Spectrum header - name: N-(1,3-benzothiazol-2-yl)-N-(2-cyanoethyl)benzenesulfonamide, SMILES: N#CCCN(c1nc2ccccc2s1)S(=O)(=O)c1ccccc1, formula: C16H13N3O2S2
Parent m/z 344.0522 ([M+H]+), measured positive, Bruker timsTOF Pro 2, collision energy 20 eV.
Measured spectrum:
strong (>30%): 344.0524 291.0260 150.0252 141.0011
medium (5-30%): 203.0516 77.0387 187.0330 293.0218
weak (<5%): 202.0435 142.9974
CCS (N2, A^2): 172.3
